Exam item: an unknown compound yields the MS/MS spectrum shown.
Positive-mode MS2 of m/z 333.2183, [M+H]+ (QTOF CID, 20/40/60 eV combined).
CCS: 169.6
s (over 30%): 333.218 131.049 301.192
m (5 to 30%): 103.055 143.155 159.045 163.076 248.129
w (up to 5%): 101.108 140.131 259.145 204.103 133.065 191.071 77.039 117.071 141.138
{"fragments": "301.192 C18H25N2O2+, 248.129 C14H18NO3+, 163.076 C10H11O2+, 159.045 C10H7O2+, 143.155 C8H19N2+, 131.049 C9H7O+, 103.055 C8H7+, 101.108 C5H13N2+", "neutral_losses": "CH4O (methanol) to 301.192", "formula": "C19H28N2O3", "groups": "ester, amide, methoxy, tertiary amine, benzene ring", "smiles": "COC(=O)c1ccccc1CCC(=O)N1CCCN(C(C)C)CC1", "name": "methyl 2-{3-oxo-3-[4-(propan-2-yl)-1,4-diazepan-1-yl]propyl}benzoate"}
